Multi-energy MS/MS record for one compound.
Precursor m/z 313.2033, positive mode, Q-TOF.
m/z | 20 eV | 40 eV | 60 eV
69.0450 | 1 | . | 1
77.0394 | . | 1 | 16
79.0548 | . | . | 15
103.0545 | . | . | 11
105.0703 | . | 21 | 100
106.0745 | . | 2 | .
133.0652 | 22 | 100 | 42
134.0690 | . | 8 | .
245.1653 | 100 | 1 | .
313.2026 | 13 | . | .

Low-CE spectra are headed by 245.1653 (C15H21N2O+); high-CE spectra are headed by 105.0703 (C8H9+).
Which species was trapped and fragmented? [M+H]+
MolecularFormula: C18H24N4O
What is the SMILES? CCN1CCN(C(=O)c2c(C)cccc2C)CC1c1ncc[nH]1
